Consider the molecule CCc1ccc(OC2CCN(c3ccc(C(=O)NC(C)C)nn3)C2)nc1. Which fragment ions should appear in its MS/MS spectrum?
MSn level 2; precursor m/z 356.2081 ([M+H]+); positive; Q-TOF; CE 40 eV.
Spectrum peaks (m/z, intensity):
Strong: 174.0673 233.1405
Medium: 118.0657 120.0562 124.0765 131.0613 146.0619 148.0878 176.1081 191.0934 193.1093 205.1096
